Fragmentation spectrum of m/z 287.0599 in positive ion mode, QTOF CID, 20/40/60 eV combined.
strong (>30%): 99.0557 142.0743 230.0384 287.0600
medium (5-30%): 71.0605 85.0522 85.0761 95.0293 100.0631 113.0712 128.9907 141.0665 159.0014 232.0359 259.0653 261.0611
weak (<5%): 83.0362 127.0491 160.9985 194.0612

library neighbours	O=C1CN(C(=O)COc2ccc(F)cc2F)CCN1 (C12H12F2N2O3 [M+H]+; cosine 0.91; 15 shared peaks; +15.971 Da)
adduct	[M+H]+
neutral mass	286.0520
candidate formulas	C12H12ClFN2O3 (+2.0 ppm), C8H13F3N4S2 (-2.6 ppm), C10H8F2N4O4 (+4.4 ppm), C7H15ClN4O4S (+8.3 ppm); 47 CHNOPSFCl formulas within 10 ppm
formula	C12H12ClFN2O3
precursor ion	C12H13ClFN2O3+
groups	amide; lactam; benzene ring; piperazine; aryl fluoride; aryl chloride
smiles	O=C1CN(C(=O)COc2ccc(F)cc2Cl)CCN1
name	4-[2-(2-chloro-4-fluorophenoxy)acetyl]piperazin-2-one
